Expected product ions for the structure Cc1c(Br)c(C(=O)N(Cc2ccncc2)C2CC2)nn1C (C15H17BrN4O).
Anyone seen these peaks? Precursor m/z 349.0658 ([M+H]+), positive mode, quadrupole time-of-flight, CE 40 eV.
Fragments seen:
Major [> 30 %] | 200.9664 [C6H6BrN2O+]; 148.1003 [C9H12N2+]; 133.0765 [C8H9N2+]; 106.0655; 93.0575 [C6H7N+]
Moderate [5–30 %] | 147.0924 [C9H11N2+]; 132.0814 [C9H10N+]; 120.0813; 119.0606 [C7H7N2+]; 107.0607 [C6H7N2+]; 80.0494 [C5H6N+]; 79.0419 [C5H5N+]
Ion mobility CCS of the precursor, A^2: 176.1
